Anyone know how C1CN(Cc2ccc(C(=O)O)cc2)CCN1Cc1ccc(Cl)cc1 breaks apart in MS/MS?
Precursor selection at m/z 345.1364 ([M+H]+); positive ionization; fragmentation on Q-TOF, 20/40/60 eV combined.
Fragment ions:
x = { 89.0392, 99.0005, 107.0499, 125.0163, 135.0449, 168.0583, 178.0872, 219.1137, 345.1369 };
i = { 7, 4, 7, 100, 17, 5, 10, 14, 90 };
ion = ["C7H5+", "", "C7H7O+", "C7H6Cl+", "C8H7O2+", "C9H11ClN+", "C10H12NO2+", "", "C19H22ClN2O2+"]
Ion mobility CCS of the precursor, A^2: 192.3
